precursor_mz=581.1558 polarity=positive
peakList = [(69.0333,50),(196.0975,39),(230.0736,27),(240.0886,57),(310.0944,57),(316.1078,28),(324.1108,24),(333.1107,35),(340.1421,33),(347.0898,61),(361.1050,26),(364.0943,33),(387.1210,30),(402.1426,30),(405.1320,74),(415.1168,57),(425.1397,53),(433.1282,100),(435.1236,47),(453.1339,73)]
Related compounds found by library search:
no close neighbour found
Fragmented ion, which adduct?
[M+H]+
Which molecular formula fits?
C23H26FN6O9P
Major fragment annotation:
333.1107 C14H14FN6O3+; 69.0333 C4H5O+
Chemotaxonomic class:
Aniline and substituted anilines
Substructures:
lactam; methoxy; aniline nitrogen; phosphate; benzene ring; pyridine; pyrimidine
Q: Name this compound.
Fostamatinib
Structure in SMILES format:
COc1cc(Nc2ncc(F)c(Nc3ccc4c(n3)N(COP(=O)(O)O)C(=O)C(C)(C)O4)n2)cc(OC)c1OC
MS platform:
Orbitrap ID-X
CE:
NCE 60%
